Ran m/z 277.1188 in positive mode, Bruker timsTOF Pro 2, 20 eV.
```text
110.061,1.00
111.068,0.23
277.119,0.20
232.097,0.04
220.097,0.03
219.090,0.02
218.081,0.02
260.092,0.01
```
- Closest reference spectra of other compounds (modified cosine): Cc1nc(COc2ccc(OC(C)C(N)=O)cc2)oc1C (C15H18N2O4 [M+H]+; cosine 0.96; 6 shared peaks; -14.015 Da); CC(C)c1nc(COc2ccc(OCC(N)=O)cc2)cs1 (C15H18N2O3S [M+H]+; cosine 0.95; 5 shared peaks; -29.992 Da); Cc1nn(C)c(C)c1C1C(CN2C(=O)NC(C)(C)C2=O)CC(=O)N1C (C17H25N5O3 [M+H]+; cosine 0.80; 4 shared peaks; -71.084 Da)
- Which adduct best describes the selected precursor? [M+H]+
- Elemental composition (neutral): C14H16N2O4
- Structure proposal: Cc1nc(COc2ccc(OCC(N)=O)cc2)oc1C
